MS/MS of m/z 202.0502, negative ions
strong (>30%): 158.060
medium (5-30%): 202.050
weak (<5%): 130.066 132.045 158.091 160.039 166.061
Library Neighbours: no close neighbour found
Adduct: [M-H]-
Formula: C11H9NO3
Neutral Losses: CO2 (carbon dioxide) to 158.060
Groups: carboxylic acid; benzene ring; pyridine
Name: 2-(1-OXOISOQUINOLIN-2(1H)-YL)ACETIC ACID
Smiles: O=C(O)Cn1ccc2ccccc2c1=O
Instrument: Orbitrap ID-X
Collision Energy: NCE 15%
